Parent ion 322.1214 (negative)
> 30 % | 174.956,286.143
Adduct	[M+Cl]-
Neutral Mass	287.1521
Candidate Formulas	C15H23F2NS (+0.2 ppm), C17H21NO3 (-0.5 ppm), C12H24F3NOS (-3.7 ppm); 12 CHNOPSFCl formulas within 5 ppm
Formula	C17H21NO3
Instrument	Orbitrap ID-X
Collision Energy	NCE 20%
